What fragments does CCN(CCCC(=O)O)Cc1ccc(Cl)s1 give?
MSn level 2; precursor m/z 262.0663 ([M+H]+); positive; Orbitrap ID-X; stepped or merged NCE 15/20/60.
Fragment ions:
{44.979 (4) | 78.940 (3) | 86.999 (6) | 94.995 (3) = C5H3S+ | 114.091 (5) = C6H12NO+ | 130.971 (100) = C5H4ClS+ | 150.068 (5) | 262.066 (19) = C11H17ClNO2S+}
